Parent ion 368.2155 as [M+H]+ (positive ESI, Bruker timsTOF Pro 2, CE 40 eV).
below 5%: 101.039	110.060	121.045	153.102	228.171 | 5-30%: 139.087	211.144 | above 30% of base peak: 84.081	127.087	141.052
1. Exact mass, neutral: 367.2071
2. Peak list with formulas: 211.144 C11H19N2O2+; 141.052 C8H7F2+; 127.087 C6H11N2O+; 110.060 C6H8NO+; 84.081 C5H10N+
3. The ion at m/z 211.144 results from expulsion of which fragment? C8H9F2N
4. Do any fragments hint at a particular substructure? 84.081 = tetrahydropyridinium (piperidine type)
5. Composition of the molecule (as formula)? C19H27F2N3O2
6. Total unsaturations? 7
7. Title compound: N-[(1S)-1-(2,4-difluorophenyl)ethyl]-3-[(oxan-4-yl)amino]piperidine-1-carboxamide
8. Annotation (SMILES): CC(NC(=O)N1CCCC(NC2CCOCC2)C1)c1ccc(F)cc1F
